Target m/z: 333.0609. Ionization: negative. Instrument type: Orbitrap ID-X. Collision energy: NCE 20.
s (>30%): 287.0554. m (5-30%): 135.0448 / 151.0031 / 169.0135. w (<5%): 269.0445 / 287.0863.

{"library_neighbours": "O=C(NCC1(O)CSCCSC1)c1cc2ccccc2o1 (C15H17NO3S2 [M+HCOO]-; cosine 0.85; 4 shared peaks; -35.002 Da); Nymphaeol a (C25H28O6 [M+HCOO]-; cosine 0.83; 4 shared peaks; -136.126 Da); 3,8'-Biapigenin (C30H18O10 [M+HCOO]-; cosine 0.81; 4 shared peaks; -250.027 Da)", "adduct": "[M+HCOO]-", "neutral_mass": "288.0634", "formula": "C15H12O6", "class": "Phenylpropanoids and polyketides / Flavonoids", "name": "Isookanin", "smiles": "O=C1CC(c2ccc(O)c(O)c2)Oc2c1ccc(O)c2O", "reported_from": "Acacia papyrocarpa, Acacia melanoxylon, Acacia confusa"}
